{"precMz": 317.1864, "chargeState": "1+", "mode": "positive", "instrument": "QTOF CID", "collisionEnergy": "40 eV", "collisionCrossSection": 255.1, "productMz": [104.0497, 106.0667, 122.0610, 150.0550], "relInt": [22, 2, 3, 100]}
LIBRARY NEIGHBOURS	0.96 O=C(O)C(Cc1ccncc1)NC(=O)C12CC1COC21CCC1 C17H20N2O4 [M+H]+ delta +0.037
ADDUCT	[M+H]+
FORMULA	C18H24N2O3
FRAGMENTS	150.0550 C8H8NO2+; 104.0497 C7H6N+
RDBE	8
SMILES	CC(C)=CC1C(C(=O)NC(Cc2ccncc2)C(=O)O)C1(C)C
